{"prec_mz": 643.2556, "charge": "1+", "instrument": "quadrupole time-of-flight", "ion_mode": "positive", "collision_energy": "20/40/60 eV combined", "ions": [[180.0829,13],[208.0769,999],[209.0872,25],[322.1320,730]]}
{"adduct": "[2M+H]+", "neutral_mass": "321.1237", "formula": "C14H16FN5O3", "fragments": "208.0769 C11H11FNO2+", "smiles": "O=C(NCc1n[nH]c(=O)[nH]1)c1ccc(N2CCOCC2)c(F)c1"}
